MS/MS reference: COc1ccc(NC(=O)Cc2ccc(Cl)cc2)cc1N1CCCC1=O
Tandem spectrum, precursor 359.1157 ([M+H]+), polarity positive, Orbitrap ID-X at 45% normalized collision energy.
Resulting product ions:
strong (>30%): 125.0152 [C7H6Cl+] 189.1023 [C11H13N2O+] 207.1130 [C11H15N2O2+]
medium (5-30%): 158.0838 [C10H10N2+] 174.0789 [C10H10N2O+] 176.0945 [C10H12N2O+] 191.0815 [C10H11N2O2+] 192.0894 [C10H12N2O2+] 341.1049 [C19H18ClN2O2+]
weak (<5%): 69.0333 [C4H5O+] 157.0760 [C10H9N2+] 162.0913 [C10H12NO+] 206.0482 206.1051 [C11H14N2O2+] 344.0927 [C18H17ClN2O3+] 359.1145 [C19H20ClN2O3+]
